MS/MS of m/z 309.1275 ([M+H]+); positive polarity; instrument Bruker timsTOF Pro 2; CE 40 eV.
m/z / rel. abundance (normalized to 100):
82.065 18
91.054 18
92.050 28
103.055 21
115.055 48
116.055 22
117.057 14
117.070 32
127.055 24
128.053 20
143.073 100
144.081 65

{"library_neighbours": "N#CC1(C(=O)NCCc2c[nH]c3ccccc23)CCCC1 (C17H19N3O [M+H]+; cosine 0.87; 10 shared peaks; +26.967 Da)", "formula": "C15H20N2O3S", "fragments": "144.081 C10H10N+, 143.073 C10H9N+, 128.053 C6H10NS+, 127.055 C10H7+, 115.055 C9H7+, 92.050 C6H6N+, 91.054 C7H7+, 82.065 C5H8N+", "smiles": "CC#CCNc1cccc(S(=O)(=O)N2CCC(O)CC2)c1"}
